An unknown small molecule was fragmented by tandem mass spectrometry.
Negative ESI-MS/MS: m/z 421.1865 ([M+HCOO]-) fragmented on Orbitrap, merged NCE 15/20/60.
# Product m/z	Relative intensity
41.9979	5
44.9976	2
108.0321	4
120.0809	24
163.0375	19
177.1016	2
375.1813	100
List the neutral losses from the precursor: CH2O2 (formic acid from the adduct) to 375.1813
Formula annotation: C22H24N4O2
Candidate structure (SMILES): Cc1cccc(C)c1NC(=O)CNC(=O)c1cnn(Cc2ccccc2)c1C
